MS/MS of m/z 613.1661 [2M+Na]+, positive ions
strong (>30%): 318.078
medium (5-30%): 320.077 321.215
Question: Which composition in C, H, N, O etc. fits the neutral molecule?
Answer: C14H17NO4S
Question: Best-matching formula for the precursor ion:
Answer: C28H34N2NaO8S2+
Question: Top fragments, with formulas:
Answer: 318.078 C14H17NNaO4S+
Question: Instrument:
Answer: Bruker timsTOF Pro 2
Question: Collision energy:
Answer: stepped 20/40/60 eV
Question: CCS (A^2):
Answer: 244.3
